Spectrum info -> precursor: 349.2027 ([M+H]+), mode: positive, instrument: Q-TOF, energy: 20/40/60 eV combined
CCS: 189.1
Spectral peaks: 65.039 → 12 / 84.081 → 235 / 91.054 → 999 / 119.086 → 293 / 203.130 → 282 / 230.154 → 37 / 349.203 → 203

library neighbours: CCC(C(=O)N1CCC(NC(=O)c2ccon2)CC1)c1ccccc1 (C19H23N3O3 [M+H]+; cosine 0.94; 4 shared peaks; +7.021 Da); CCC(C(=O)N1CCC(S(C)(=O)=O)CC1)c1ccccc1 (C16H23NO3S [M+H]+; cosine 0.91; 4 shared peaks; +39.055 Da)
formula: C21H24N4O
precursor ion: C21H25N4O+
fragments: 203.130 C11H15N4+; 119.086 C9H11+; 91.054 C7H7+
smiles: CCC(C(=O)N1CCC(Nc2ncccc2C#N)CC1)c1ccccc1
